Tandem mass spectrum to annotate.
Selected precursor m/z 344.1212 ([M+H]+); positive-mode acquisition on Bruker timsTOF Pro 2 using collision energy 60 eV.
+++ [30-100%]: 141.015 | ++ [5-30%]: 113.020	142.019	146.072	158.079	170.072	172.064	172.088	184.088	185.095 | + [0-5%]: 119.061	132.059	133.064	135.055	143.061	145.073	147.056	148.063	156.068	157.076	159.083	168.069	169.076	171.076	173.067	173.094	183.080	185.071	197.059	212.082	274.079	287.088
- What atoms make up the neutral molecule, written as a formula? C18H15F2N3O2
- Structure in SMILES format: Fc1cccc(F)c1C(=O)Nc1ccc2[nH]c(C3CCCO3)nc2c1
